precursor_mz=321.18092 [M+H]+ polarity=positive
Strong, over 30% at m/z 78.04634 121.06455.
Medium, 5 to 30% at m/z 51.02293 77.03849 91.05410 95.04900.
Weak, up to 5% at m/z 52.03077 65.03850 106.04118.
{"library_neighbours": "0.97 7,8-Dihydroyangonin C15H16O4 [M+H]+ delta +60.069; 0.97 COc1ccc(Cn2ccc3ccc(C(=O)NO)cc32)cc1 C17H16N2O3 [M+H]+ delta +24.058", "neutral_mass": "320.1736", "formula": "C17H24N2O4", "groups": "amide, methoxy, benzene ring, pyrrolidine", "smiles": "COc1ccc(COCC(=O)N2CCCC2C(=O)N(C)C)cc1", "instrument": "Orbitrap ID-X, MSn scans merged into one pseudo-MS2", "collision_energy": "merged NCE 15/20/40/60"}
